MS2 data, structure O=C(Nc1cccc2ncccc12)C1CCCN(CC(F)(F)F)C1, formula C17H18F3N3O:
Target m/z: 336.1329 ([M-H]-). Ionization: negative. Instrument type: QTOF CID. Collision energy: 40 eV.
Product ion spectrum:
tall: 143.062	169.041	296.122	316.127. medium: 106.066	120.045	140.052	197.072	223.085	266.130	276.114	336.134.
